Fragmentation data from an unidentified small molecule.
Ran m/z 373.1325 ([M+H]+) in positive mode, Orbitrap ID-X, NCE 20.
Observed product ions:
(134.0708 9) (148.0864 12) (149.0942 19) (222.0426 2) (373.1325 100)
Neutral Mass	372.1256
Precursor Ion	C18H21N4O3S+
Fragments	149.0942 C8H11N3+; 148.0864 C8H10N3+; 134.0708 C7H8N3+
Formula	C18H20N4O3S
Rdbe	11
Groups	lactam; sulfonamide; benzene ring; pyrimidine
Smiles	Cc1ncc(NS(=O)(=O)c2ccc3c(c2)CCCC(=O)N3)c(C2CC2)n1
